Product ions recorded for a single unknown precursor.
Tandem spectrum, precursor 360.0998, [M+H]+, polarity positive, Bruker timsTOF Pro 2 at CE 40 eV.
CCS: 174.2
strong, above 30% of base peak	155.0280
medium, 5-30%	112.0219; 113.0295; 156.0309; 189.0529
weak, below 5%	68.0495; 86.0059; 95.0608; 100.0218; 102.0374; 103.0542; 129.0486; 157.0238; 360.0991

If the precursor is [M+H]+, then M = 360.0998 - 1.0073 = 359.0925 Da.
Mass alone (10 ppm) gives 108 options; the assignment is C15H16F3N3O2S, error +2.8 ppm, RDBE 8.
Given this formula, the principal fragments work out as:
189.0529 C9H8F3O+, loss of C6H9N3OS
113.0295 C5H7NS+, loss of C10H10F3N2O2
112.0219 C5H6NS+, loss of C10H11F3N2O2
100.0218 C4H6NS+, loss of C11H11F3N2O2
Answer: C15H16F3N3O2S, Cc1ncsc1CNC(=O)NC(C)c1ccc(OC(F)(F)F)cc1
